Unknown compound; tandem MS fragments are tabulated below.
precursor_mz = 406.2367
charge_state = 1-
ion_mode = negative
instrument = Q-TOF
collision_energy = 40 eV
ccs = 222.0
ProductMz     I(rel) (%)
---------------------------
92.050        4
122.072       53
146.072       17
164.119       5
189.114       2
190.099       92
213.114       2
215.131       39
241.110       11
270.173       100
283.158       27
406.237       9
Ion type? [M-H]-
Mass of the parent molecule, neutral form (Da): 407.2434
Deduce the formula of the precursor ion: C22H28N7O-
Fragmentation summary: 270.173 C15H20N5-, 190.099 C10H12N3O-, 122.072 C6H8N3-
From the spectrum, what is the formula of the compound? C22H29N7O
Predicted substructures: amide, pyrazole, pyrimidine
Structure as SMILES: Cc1cc(C)nc(-n2cc(C(=O)Nc3cc(C4CCCCC4)[nH]n3)c(C(C)C)n2)n1
